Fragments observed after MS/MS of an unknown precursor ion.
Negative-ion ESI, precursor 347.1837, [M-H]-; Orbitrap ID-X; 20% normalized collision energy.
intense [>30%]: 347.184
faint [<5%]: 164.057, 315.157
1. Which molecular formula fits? C16H24N6O3
2. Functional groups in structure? ester; methoxy; tertiary amine; piperidine; pyrazole; pyrimidine
3. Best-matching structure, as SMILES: COC(=O)C1CCN(CCCNc2nc3c(cnn3C)c(=O)[nH]2)CC1
